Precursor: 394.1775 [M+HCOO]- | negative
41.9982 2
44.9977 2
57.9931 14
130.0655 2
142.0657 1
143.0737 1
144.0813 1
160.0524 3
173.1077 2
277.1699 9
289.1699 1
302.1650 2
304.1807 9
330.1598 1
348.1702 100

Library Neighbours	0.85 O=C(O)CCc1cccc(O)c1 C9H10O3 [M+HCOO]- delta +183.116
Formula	C21H23N3O2
Precursor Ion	C22H24N3O4-
Class	Organoheterocyclic compounds > Indoles and derivatives > Tryptamines and derivatives
Name	Panobinostat
Smiles	Cc1[nH]c2ccccc2c1CCNCc1ccc(C=CC(=O)NO)cc1
Instrument	Orbitrap ID-X, MSn scans merged into one pseudo-MS2
Collision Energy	stepped or merged NCE 15/20/40/60
